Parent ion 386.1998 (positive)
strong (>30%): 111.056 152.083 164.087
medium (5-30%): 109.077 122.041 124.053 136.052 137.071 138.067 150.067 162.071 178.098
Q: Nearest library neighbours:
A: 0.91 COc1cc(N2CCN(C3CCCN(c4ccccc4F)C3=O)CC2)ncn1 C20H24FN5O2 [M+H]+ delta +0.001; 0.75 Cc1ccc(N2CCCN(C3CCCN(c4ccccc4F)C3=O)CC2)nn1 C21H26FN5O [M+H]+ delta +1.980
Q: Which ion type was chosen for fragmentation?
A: [M+H]+
Q: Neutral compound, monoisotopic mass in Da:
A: 385.1914
Q: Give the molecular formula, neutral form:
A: C20H24FN5O2
Q: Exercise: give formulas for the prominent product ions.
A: 164.087 C10H11FN+, 137.071 C7H9N2O+, 111.056 C5H7N2O+
Q: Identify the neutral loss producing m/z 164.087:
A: C10H14N4O2
Q: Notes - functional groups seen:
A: lactam; methoxy; tertiary amine; benzene ring; piperazine; pyrimidine; aryl fluoride
Q: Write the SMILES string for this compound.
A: c1c(F)cccc1N1CCCC(N2CCN(c3cc(OC)ncn3)CC2)C1=O
Q: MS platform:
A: Bruker timsTOF Pro 2
Q: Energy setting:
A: 60 eV
Q: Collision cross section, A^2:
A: 187.5
